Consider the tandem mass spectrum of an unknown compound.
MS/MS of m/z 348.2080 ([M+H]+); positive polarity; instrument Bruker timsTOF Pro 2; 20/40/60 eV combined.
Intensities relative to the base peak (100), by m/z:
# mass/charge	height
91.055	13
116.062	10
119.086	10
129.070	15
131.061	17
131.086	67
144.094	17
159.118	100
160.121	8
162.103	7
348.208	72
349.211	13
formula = C22H25N3O
groups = amide, benzene ring, imidazole
smiles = Cc1cc(C)cc(C2(C(=O)N(C)Cc3nc4ccccc4[nH]3)CCC2)c1
name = N-[(1H-1,3-benzodiazol-2-yl)methyl]-1-(3,5-dimethylphenyl)-N-methylcyclobutane-1-carboxamide
